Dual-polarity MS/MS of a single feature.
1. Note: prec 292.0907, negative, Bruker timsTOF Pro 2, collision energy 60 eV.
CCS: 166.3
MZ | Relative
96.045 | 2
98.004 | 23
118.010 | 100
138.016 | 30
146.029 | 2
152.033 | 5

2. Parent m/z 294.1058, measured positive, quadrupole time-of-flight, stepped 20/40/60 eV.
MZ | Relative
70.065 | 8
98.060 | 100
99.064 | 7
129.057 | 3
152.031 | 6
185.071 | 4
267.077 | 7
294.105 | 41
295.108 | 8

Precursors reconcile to 293.0980 from 292.0907 as [M-H]-; 293.0985 from 294.1058 as [M+H]+.
Formula	C14H13F2N3O2
Fragments	from the [M+H]+ precursor, 185.071 C11H9N2O+; 152.031 C8H4F2N+; 98.060 C5H8NO+; 70.065 C4H8N+
Smiles	N#Cc1c(F)cc(CNC(=O)C2CCCC(=O)N2)cc1F
Name	N-[(4-cyano-3,5-difluorophenyl)methyl]-6-oxopiperidine-2-carboxamide
